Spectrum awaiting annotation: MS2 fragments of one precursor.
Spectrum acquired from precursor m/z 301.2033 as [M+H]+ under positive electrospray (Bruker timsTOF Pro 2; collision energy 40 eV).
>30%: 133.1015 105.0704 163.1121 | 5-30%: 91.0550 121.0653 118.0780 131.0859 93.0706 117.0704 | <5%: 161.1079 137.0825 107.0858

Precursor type [M+H]+; M(neutral) = 301.2033 - 1.0073 = 300.1960 Da.
10 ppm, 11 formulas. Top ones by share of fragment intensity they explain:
C14H25FN4O2 -0.4 ppm, 93%
C17H24N4O +3.4 ppm, 100%
C14H28N4OS -7.9 ppm, 93%
Preferred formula C17H24N4O -- +3.4 ppm, RDBE 8, strongest fragment support.
Formulas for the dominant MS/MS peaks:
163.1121 C11H15O+, loss of C6H10N4
133.1015 C10H13+, loss of C7H12N4O
131.0859 C10H11+, loss of C7H14N4O
121.0653 C8H9O+, loss of C9H16N4
118.0780 C9H10+, loss of C8H15N4O
117.0704 C9H9+, loss of C8H16N4O
105.0704 C8H9+, loss of C9H16N4O
93.0706 C7H9+, loss of C10H16N4O
91.0550 C7H7+, loss of C10H18N4O; benzyl/tropylium
Proposed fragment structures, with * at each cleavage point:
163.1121 *Cc1cc(C(C)C)ccc1OC
133.1015 *Cc1cc(C(C)C)ccc1*
131.0859 *Cc1cc(C(C)C)ccc1*
121.0653 *Cc1cc(*)ccc1OC
Formula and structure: C17H24N4O; COc1ccc(C(C)C)cc1CN1CCCC1c1ncn[nH]1
